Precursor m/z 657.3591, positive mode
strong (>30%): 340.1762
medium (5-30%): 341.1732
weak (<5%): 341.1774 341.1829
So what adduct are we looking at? [2M+Na]+
Chemical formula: C16H23N5O2
Which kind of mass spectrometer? Bruker timsTOF Pro 2
CE: 20 eV
CCS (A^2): 246.0
